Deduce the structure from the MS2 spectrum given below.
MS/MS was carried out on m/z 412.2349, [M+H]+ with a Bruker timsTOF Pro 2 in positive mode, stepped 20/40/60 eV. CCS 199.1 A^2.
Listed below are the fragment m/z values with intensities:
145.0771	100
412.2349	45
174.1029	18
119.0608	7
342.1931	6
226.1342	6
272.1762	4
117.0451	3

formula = C22H29N5O3
groups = tertiary amine; pyridine; piperidine; imidazole
smiles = CCOC1(c2nc(C3CCCO3)no2)CCN(Cc2cn3c(C)cccc3n2)CC1
